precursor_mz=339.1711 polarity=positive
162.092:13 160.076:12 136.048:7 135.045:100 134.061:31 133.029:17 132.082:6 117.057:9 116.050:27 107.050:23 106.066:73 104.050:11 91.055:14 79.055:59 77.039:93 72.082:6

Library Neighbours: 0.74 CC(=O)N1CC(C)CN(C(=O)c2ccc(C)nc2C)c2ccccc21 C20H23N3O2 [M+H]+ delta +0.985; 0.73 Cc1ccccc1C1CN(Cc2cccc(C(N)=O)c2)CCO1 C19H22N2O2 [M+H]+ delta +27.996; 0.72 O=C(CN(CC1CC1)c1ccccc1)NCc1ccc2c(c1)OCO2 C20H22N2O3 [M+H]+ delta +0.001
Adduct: [M+H]+
Formula: C20H22N2O3
Precursor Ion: C20H23N2O3+
Diagnostic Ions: 91.055 = benzyl/tropylium; 77.039 = phenyl
Smiles: C1CN(c2ccccc2)C(=O)C1N(CC)Cc1ccccc1C(=O)O
Instrument: Bruker timsTOF Pro 2
Collision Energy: 60 eV
Ccs: 179.9
